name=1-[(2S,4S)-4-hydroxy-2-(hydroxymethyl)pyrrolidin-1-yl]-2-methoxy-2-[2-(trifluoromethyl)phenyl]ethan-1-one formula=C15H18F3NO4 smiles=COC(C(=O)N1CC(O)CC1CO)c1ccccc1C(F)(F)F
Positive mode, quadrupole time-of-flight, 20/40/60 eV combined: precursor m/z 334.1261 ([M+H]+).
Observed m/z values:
over 30%: [127.0359 [C7H5F2+], 155.0307 [C8H5F2O+], 159.0423 [C8H6F3+], 189.0528 [C9H8F3O+], 274.1056 [C13H15F3NO2+], 282.0939 [C14H14F2NO3+], 302.1008 [C14H15F3NO3+], 334.1264 [C15H19F3NO4+]]
5 to 30%: [100.0762 [C5H10NO+], 109.0452 [C7H6F+], 116.0713 [C5H10NO2+], 152.0310, 168.0624 [C9H8F2N+], 172.0371 [C8H5F3N+]]
